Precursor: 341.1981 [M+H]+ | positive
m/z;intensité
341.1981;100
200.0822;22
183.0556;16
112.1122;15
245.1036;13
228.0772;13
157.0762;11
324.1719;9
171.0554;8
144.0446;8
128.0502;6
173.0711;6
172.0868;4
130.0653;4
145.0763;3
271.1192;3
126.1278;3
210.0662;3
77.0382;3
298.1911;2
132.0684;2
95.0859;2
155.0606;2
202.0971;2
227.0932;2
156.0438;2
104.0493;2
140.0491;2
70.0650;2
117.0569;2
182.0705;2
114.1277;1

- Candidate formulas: C19H24N4O2 (+2.6 ppm), C13H26F2N4O4 (-4.1 ppm), C11H29ClN8S (-4.8 ppm); 37 CHNOPSFCl formulas within 10 ppm
- Write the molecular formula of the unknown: C19H24N4O2
- Which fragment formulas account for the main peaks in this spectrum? 200.0822 C11H10N3O+, 183.0556 C11H7N2O+, 112.1122 C7H14N+
- 2D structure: CC1CCCC(C)N1C(=O)Cn1cc(C(N)=O)c(-c2ccccc2)n1
- Instrument: Bruker timsTOF Pro 2
- Energy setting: 20/40/60 eV combined
- CCS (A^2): 190.9
